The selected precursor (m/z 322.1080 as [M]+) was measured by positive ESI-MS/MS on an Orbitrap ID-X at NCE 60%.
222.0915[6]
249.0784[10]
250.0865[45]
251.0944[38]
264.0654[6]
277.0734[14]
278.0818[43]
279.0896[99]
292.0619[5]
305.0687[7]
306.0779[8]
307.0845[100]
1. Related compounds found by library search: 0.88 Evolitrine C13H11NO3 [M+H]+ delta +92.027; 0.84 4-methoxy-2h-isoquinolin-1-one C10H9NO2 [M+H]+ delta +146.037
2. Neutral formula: C19H16NO4+
3. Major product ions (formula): 307.0845 C18H13NO4+; 306.0779 C18H12NO4+; 279.0896 C17H13NO3+; 278.0818 C17H12NO3+; 277.0734 C17H11NO3+; 251.0944 C16H13NO2+; 250.0865 C16H12NO2+; 249.0784 C16H11NO2+
4. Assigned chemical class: Alkaloids and derivatives > Protoberberine alkaloids and derivatives
5. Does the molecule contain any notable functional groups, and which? phenol, methoxy, benzene ring, pyridine
6. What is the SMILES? COc1cc2c(cc1O)CC[n+]1cc3c4c(ccc3cc1-2)OCO4
7. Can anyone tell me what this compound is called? Groenlandicine
